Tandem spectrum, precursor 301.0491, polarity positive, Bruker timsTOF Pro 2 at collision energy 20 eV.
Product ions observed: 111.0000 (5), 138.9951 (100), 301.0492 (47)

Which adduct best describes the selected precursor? [M+H]+. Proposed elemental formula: C14H9ClN4O2. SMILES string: O=C(Oc1ccc(-n2cnnn2)cc1)c1cccc(Cl)c1.
